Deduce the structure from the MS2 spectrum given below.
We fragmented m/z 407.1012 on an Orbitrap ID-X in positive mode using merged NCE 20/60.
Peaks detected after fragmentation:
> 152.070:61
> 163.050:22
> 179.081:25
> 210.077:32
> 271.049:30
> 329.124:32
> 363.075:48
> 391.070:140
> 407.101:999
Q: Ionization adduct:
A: [M+H]+
Q: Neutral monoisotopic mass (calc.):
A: 406.0945
Q: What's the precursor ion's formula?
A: C20H16ClN6O2+
Q: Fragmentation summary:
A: 391.070 C19H12ClN6O2+, 363.075 C18H12ClN6O+
Q: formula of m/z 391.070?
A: C19H12ClN6O2+
Q: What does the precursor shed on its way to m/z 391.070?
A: CH4
Q: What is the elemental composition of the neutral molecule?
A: C20H15ClN6O2
Q: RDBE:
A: 16
Q: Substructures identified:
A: methoxy; benzene ring; pyrazole; pyrimidine; aryl chloride
Q: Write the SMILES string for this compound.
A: COc1ccc(-c2nc3c4cnn(-c5ccccc5Cl)c4ncn3n2)cc1OC
